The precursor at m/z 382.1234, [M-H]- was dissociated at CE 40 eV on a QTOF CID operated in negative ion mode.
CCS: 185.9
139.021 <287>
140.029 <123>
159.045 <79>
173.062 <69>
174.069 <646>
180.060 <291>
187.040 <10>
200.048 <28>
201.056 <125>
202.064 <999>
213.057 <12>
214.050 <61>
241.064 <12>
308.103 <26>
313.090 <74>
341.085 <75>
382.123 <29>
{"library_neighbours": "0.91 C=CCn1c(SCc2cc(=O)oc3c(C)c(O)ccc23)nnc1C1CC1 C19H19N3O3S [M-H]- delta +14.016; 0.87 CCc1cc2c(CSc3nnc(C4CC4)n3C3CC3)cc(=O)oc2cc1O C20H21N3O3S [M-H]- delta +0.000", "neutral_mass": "383.1304", "formula": "C20H21N3O3S", "fragments": "201.056 C12H9O3-; 180.060 C8H10N3S-; 140.029 C5H6N3S-", "groups": "phenol, thioether, benzene ring", "smiles": "C=CCn1c(SCc2cc(=O)oc3cc(O)c(CC)cc23)nnc1C1CC1"}
